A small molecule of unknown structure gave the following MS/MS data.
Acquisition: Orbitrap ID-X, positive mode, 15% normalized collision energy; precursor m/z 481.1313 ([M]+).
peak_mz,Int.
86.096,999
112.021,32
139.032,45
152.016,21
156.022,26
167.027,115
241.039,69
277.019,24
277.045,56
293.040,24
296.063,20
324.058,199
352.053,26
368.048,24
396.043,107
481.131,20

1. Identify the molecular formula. C19H25N6O5S2+
2. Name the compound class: Lactams / Beta lactams
3. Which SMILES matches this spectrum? CON=C(C(=O)NC1C(=O)N2C(C(=O)O)=C(C[N+]3(C)CCCC3)CSC12)c1csc(N)n1
4. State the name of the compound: cefepime
